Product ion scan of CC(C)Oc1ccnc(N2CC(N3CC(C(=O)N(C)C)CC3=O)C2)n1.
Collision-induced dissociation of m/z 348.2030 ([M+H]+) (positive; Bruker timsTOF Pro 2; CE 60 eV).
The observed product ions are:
72.0452:9 81.0451:10 82.0293:14 95.0246:33 121.0401:15 122.0606:8 122.0717:19 124.0508:26 136.0514:10 140.0710:10 150.0665:100
CCS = 186.2
